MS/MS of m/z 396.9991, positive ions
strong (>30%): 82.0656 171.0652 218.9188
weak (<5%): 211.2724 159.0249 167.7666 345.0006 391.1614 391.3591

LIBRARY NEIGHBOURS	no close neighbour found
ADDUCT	[M+H]+
FORMULA	C13H18BrClN2O3S
FRAGMENTS	218.9188 C7H5BrClO+; 82.0656 C5H8N+
RDBE	5
SMILES	CNC1CCN(S(=O)(=O)c2cc(Cl)c(OC)cc2Br)CC1
NAME	1-(2-bromo-5-chloro-4-methoxybenzenesulfonyl)-N-methylpiperidin-4-amine
INSTRUMENT	Bruker timsTOF Pro 2
COLLISION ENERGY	20/40/60 eV combined
CCS	199.2
